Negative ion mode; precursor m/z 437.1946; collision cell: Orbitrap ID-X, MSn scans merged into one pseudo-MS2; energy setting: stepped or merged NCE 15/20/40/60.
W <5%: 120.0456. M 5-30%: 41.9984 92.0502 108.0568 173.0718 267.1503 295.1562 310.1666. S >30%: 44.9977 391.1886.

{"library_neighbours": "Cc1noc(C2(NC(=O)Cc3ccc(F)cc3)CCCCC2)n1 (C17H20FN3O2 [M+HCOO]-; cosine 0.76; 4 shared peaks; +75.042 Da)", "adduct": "[M+HCOO]-", "neutral_mass": "392.1961", "formula": "C21H24N6O2", "diagnostic_ions": "41.9984 = cyanate", "groups": "amide; benzene ring; piperidine; imidazole", "smiles": "Cc1ccc(N2CCCC(NC(=O)c3ccc(-n4c(C)c[nH]c4=O)cc3)C2)nn1", "name": "4-(5-methyl-2-oxo-2,3-dihydro-1H-imidazol-1-yl)-N-[1-(6-methylpyridazin-3-yl)piperidin-3-yl]benzamide"}
